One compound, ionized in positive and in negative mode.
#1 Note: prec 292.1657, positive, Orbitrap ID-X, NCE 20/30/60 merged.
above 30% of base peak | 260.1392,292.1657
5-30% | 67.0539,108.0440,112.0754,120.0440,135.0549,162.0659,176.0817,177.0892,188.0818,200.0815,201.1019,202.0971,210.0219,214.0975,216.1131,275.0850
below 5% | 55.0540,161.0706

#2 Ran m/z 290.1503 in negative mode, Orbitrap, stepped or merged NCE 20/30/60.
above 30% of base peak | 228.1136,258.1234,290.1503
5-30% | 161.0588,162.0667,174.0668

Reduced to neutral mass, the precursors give 291.1584 from 292.1657 as [M+H]+, 291.1576 from 290.1503 as [M-H]-.
FORMULA: C15H21N3O3
FRAGMENTS: from the [M-H]- precursor, 258.1234 C14H16N3O2-, 228.1136 C13H14N3O-, 174.0668 C9H8N3O-, 162.0667 C8H8N3O-, 161.0588 C8H7N3O-
SMILES: COC1(CNc2cc(C)nc3onc(C)c23)CCOCC1
